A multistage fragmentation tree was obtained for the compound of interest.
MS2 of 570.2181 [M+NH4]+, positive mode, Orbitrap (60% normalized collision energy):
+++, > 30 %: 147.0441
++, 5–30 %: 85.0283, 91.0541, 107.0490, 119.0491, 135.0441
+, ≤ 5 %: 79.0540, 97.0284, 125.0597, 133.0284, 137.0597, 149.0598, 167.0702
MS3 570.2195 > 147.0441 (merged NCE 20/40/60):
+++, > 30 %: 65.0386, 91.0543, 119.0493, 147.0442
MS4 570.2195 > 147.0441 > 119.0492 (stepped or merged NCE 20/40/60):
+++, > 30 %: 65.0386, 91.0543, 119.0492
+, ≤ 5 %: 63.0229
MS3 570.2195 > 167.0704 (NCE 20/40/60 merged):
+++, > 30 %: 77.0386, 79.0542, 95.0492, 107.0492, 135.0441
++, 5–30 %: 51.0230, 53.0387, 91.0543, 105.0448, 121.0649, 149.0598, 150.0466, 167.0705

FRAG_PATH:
C26H36NO13+ -(C17H29NO11)-> C9H7O2+ -(CO)-> C8H7O+
C26H36NO13+ -(C17H25NO10)-> C9H11O3+
FORMULA: C26H32O13
CLASS: Lignan glycosides
NAME: Prinsepiol-4-O-Beta-D-Glucopyranoside
SMILES: COc1cc(C2OCC3(O)C(c4ccc(OC5OC(CO)C(O)C(O)C5O)c(OC)c4)OCC23O)ccc1O
